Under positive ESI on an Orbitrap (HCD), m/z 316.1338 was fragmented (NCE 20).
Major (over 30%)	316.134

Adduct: [M+H]+
Candidate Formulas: C14H17N7S (-0.3 ppm), C15H23Cl2N3 (-1.2 ppm), C21H17NO2 (+1.9 ppm), C11H23F2N3OS2 (+4.6 ppm); 24 CHNOPSFCl formulas within 5 ppm
Formula: C14H17N7S
Rdbe: 10
